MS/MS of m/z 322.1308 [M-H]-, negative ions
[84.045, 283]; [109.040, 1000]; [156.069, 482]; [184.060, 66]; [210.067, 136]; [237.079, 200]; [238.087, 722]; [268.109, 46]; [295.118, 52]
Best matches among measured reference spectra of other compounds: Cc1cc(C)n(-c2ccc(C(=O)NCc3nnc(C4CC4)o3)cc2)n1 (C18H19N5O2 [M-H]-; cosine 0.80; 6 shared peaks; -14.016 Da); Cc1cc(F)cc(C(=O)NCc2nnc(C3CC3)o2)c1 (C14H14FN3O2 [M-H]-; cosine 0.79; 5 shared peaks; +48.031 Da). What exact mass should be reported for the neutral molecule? 323.1382. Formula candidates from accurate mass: C17H17N5O2 (-0.5 ppm), C14H23F2NO3S (+4.3 ppm), C11H22ClN5O4 (+6.3 ppm), C17H22FNO2S (+7.9 ppm), C7H20F3N7O2S (+9.1 ppm); 33 CHNOPSFCl formulas within 10 ppm. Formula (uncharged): C17H17N5O2. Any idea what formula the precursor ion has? C17H16N5O2-. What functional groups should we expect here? amide, benzene ring, pyrazole. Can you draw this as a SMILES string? Cc1cnn(-c2ccc(C(=O)NCc3nnc(C4CC4)o3)cc2)c1. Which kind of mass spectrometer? Bruker timsTOF Pro 2. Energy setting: 40 eV. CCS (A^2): 190.3.
